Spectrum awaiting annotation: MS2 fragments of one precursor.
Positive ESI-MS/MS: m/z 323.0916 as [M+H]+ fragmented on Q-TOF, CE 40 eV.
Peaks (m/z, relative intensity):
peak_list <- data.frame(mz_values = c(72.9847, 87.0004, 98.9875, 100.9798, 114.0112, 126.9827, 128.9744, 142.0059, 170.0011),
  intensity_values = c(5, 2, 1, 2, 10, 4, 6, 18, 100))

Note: [M+H]+ assumed; M = 323.0916 - 1.0073 = 322.0843 Da.
Formula: C14H15ClN4O3, +3.3 ppm, RDBE 9 (one of 85 candidates at 10 ppm).
Peak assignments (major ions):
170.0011 C7H5ClNO2+, loss of C7H11N3O
142.0059 C6H5ClNO+, loss of C8H11N3O2
114.0112 C5H5ClN+, loss of C9H11N3O3
Verdict: COc1ncc(C(=O)N2CCC(c3nc(C)no3)C2)cc1Cl (formula C14H15ClN4O3).
